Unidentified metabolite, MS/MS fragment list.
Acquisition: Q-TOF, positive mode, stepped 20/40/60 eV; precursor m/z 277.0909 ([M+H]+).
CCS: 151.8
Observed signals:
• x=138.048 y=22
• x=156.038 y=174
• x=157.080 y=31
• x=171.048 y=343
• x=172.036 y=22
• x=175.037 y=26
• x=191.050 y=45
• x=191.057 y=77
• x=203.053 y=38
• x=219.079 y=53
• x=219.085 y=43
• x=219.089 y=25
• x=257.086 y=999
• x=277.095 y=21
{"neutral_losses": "FH (hydrogen fluoride) to 257.086, C3H6O2 (C3H6O2 (methyl acetate or propionic acid)) to 203.053", "formula": "C10H11F3N4O2", "smiles": "CCOCc1nc(-c2cn(C)nc2C(F)(F)F)no1", "name": "5-(ethoxymethyl)-3-[1-methyl-3-(trifluoromethyl)-1H-pyrazol-4-yl]-1,2,4-oxadiazole"}
